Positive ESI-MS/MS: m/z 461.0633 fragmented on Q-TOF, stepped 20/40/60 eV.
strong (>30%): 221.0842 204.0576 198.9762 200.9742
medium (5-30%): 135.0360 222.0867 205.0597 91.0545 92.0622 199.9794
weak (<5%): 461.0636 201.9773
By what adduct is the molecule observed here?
[M+H]+
Neutral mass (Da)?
460.0546
Can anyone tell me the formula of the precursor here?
C20H19BrFN4O3+
What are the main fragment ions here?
221.0842 C10H10FN4O+; 204.0576 C10H7FN3O+; 91.0545 C7H7+
Suggest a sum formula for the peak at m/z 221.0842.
C10H10FN4O+
Which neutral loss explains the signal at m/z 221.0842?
C10H9BrO2
Which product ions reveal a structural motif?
91.0545 = benzyl/tropylium
Which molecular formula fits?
C20H18BrFN4O3
Sum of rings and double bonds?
13
Which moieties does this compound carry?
ester, amide, methoxy, benzene ring, aryl fluoride, aryl bromide
Annotation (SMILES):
COC(=O)CC(NC(=O)c1nc(C)n(-c2ccc(F)cc2)n1)c1ccc(Br)cc1
